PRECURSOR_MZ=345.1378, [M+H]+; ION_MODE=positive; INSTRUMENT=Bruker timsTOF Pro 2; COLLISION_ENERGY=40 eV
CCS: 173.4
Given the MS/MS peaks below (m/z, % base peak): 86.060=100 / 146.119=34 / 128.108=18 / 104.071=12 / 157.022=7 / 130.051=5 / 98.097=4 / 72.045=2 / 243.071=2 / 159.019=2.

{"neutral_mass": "344.1303", "precursor_ion": "C16H23ClFN2O3+", "fragments": "146.119 C7H16NO2+, 128.108 C7H14NO+, 86.060 C4H8NO+", "formula": "C16H22ClFN2O3", "rdbe": "6", "groups": "alcohol; urea; benzene ring; morpholine; aryl fluoride; aryl chloride", "smiles": "CC(O)CC1COCCN1C(=O)NCCc1c(F)cccc1Cl", "name": "N-[2-(2-chloro-6-fluorophenyl)ethyl]-3-(2-hydroxypropyl)morpholine-4-carboxamide"}
